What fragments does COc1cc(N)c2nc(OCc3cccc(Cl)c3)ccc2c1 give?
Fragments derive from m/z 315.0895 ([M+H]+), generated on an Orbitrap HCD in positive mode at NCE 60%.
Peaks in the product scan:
**major** 125.015
**moderate** 89.039	147.056	161.071	190.074
**minor** 99.000	160.063
